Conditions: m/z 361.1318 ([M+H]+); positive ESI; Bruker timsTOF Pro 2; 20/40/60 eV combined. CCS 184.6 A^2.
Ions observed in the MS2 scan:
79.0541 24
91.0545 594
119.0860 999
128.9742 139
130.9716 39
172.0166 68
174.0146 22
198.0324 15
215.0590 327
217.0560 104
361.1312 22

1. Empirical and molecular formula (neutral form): C19H21ClN2O3
2. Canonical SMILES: CC(C)(C(=O)N1CCN(C(=O)c2ccc(Cl)o2)CC1)c1ccccc1
